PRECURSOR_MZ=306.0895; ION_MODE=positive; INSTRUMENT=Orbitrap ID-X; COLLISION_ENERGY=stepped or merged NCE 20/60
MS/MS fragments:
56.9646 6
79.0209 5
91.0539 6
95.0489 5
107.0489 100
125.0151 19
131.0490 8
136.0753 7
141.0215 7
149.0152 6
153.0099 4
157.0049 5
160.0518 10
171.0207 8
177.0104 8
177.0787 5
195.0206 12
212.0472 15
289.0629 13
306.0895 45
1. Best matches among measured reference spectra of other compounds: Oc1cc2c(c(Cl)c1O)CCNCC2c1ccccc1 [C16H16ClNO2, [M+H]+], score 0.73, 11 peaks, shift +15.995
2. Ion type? [M+H]+
3. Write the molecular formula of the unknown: C16H16ClNO3
4. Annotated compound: fenoldopam
5. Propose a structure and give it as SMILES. Oc1ccc(C2CNCCc3c2cc(O)c(O)c3Cl)cc1
